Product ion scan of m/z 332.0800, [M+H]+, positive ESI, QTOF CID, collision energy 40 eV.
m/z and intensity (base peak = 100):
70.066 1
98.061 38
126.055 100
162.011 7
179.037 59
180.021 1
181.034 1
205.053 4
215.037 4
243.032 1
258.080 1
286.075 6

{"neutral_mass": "331.0724", "precursor_ion": "C16H15ClN3O3+", "fragments": "179.037 C9H8ClN2+, 126.055 C6H8NO2+, 98.061 C5H8NO+", "formula": "C16H14ClN3O3", "rdbe": "11", "groups": "amide; imide; benzene ring; pyridine; aryl chloride", "smiles": "CC(C(=O)Nc1cc(Cl)c2ccccc2n1)N1C(=O)CCC1=O"}
